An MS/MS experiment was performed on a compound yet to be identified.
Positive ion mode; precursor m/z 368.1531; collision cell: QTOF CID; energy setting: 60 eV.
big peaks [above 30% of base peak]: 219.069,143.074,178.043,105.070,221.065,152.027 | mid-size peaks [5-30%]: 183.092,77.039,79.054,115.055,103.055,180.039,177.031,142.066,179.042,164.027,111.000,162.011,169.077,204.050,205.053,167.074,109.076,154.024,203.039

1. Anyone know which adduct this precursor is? [M+H]+
2. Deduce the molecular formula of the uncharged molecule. C21H22ClN3O
3. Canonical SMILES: N(CCc1ccccc1)C(=O)Cc1c(C)nn(-c2ccc(Cl)cc2)c1C
